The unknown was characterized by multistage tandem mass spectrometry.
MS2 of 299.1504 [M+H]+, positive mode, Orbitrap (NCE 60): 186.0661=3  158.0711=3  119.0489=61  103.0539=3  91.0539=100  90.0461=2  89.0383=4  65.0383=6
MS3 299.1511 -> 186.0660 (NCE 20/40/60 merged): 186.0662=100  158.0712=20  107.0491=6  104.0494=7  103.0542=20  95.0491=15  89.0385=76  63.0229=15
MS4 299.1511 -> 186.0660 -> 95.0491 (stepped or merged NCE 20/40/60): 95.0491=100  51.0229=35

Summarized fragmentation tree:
C16H19N4O2+ -(C6H11NO)-> C10H8N3O+ -(C4HN3)-> C6H7O+
What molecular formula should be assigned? C16H18N4O2
Suggested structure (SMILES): O=C(c1cccc(Cn2ccnn2)c1)N1CC2COCC2C1
